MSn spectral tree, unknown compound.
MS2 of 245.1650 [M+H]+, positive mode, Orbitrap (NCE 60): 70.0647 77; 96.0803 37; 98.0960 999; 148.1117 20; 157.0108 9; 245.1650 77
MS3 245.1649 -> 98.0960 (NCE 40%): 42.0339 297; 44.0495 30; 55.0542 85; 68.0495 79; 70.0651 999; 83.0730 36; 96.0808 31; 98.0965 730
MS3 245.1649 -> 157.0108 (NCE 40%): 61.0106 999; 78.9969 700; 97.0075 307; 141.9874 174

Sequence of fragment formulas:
C15H21N2O+ -(C9H9NO)-> C6H12N+
1. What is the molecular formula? C15H20N2O
2. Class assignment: Alkaloids and derivatives > Lupin alkaloids
3. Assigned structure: C1C2CC(CN3CCCCC23)c2cccc(=O)n21
4. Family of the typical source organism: Fabaceae
